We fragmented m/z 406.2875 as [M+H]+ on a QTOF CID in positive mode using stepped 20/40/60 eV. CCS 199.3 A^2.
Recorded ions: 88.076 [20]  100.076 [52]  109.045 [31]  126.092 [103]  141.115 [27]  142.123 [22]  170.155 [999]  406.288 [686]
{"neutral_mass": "405.2792", "precursor_ion": "C23H37FN3O2+", "fragments": "170.155 C10H20NO+; 126.092 C7H12NO+; 109.045 C7H6F+; 100.076 C5H10NO+", "diagnostic_ions": "109.045 = fluorobenzyl, 100.076 = methylene-morpholinium", "formula": "C23H36FN3O2", "rdbe": "7", "groups": "amide, tertiary amine, benzene ring, piperidine, morpholine, aryl fluoride", "smiles": "CCC(CC)C(C(=O)NC1CCN(Cc2ccc(F)cc2)CC1)N1CCOCC1"}
